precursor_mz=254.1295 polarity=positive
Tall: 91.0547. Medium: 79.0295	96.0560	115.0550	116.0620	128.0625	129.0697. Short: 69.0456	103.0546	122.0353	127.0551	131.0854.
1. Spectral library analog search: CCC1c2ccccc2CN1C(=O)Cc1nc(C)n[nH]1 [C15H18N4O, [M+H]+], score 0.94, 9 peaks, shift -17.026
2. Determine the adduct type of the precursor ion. [M+H]+
3. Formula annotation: C15H15N3O
4. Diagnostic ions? 91.0547 = benzyl/tropylium
5. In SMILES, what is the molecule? O=C(Nc1cnccn1)C(c1ccccc1)C1CC1
6. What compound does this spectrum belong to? 2-cyclopropyl-2-phenyl-N-(pyrazin-2-yl)acetamide
7. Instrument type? Bruker timsTOF Pro 2
8. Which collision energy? 60 eV
9. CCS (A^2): 163.8
